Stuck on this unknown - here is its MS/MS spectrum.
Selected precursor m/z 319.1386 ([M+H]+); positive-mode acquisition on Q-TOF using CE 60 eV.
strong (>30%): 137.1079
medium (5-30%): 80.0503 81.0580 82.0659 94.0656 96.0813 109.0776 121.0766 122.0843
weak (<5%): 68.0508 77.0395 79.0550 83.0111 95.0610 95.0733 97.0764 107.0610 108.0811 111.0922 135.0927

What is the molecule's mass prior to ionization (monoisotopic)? 318.1304
Can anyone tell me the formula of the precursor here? C13H18F3N4O2+
Annotate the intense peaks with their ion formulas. 137.1079 C8H13N2+, 122.0843 C7H10N2+, 111.0922 C6H11N2+, 94.0656 C6H8N+
Assign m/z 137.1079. C8H13N2+
Mass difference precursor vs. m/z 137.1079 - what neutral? C5H5F3N2O2
Formula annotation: C13H17F3N4O2
Q: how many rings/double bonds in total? 6
Structural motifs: pyrazole; trifluoromethyl
Predicted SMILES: Cc1nn(C)c(C)c1C(C)c1nc(COCC(F)(F)F)no1
Title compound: 3-[(2,2,2-trifluoroethoxy)methyl]-5-[1-(1,3,5-trimethyl-1H-pyrazol-4-yl)ethyl]-1,2,4-oxadiazole
